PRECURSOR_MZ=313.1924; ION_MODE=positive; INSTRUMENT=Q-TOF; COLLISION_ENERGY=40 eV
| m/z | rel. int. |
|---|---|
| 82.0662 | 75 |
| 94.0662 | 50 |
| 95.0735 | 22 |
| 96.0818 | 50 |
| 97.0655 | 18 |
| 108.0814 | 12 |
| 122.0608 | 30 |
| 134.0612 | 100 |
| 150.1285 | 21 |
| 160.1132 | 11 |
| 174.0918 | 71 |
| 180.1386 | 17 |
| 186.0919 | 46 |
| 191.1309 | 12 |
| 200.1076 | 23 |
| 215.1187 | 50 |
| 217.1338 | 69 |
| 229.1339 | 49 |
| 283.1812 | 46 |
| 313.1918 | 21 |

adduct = [M+H]+
fragments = 217.1338 C13H17N2O+; 174.0918 C11H12NO+; 134.0612 C8H8NO+; 96.0818 C6H10N+; 82.0662 C5H8N+
formula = C19H24N2O2
rdbe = 9
smiles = Cc1cccc2nc(C3CCN(CC4=CCCOC4)CC3)oc12
